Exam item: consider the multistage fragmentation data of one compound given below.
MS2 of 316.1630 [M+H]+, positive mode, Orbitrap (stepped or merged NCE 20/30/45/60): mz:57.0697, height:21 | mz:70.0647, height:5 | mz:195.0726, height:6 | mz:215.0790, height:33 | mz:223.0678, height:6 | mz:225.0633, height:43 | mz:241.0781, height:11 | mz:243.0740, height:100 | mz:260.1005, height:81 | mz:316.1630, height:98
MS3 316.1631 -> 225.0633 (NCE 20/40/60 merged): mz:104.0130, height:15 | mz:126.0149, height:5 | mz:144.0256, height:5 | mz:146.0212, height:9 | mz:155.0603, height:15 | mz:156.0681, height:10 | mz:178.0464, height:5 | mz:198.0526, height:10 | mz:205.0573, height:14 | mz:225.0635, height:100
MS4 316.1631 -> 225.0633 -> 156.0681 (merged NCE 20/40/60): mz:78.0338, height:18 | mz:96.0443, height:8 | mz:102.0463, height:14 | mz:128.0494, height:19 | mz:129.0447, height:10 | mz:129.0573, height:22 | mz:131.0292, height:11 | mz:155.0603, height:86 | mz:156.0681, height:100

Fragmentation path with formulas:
C15H21F3N3O+ -(C4H13NO)-> C11H8F3N2+ -(CF3)-> C10H8N2+
{"formula": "C15H20F3N3O", "name": "N-tert-butyl-1-[6-(trifluoromethyl)pyridin-2-yl]pyrrolidine-3-carboxamide", "smiles": "CC(C)(C)NC(=O)C1CCN(c2cccc(C(F)(F)F)n2)C1"}
